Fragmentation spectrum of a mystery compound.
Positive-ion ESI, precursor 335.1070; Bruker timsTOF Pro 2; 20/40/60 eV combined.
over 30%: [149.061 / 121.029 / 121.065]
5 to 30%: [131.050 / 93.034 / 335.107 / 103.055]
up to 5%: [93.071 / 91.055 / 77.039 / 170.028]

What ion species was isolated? [M+H]+. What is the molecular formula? C16H18N2O4S. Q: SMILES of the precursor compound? c1sc(CNC(=O)c2ccccc2OCC)nc1C(=O)OCC. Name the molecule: ethyl 2-{[(2-ethoxyphenyl)formamido]methyl}-1,3-thiazole-4-carboxylate.
